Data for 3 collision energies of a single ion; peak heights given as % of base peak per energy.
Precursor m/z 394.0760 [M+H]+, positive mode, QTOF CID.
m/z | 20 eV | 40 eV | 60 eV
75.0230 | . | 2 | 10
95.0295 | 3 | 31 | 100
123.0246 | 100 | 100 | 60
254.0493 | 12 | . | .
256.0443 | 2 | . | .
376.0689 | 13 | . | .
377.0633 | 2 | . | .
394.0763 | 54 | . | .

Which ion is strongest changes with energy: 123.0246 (C7H4FO+) at the low end, 95.0295 (C6H4F+) at the high end.
1. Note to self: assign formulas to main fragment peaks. 123.0246 C7H4FO+, 95.0295 C6H4F+, 75.0230 C6H3+
2. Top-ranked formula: C21H13ClFN3O2
3. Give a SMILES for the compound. c1ccc(C(=O)Nc2ccc(Cl)cc2-c2nc3ccccc3nc2O)cc1F
